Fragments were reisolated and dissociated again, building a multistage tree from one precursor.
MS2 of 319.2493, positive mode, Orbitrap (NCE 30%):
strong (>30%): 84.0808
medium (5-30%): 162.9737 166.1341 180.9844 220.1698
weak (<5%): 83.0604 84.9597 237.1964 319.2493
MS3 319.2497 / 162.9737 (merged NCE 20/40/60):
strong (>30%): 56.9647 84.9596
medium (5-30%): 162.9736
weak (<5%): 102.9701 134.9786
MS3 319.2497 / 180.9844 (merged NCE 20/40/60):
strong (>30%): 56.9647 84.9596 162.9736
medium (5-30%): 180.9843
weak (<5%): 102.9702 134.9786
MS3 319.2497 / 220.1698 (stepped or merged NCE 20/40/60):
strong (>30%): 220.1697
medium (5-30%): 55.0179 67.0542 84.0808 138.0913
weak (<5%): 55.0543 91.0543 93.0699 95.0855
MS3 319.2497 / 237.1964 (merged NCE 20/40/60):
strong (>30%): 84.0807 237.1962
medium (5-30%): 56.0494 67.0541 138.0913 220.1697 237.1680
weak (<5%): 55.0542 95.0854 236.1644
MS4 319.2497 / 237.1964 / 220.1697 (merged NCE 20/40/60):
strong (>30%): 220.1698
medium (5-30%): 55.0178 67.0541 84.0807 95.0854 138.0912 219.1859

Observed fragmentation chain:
C18H31N4O+, minus C4H9N3 gives C14H22NO+
C18H31N4O+, minus C4H6N2 gives C14H25N2O+, minus H3N gives C14H22NO+
{"adduct": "[M+H]+", "formula": "C18H30N4O", "smiles": "Cc1nccn1CC1CCCN1C(=O)CC1(CN)CCCCC1"}
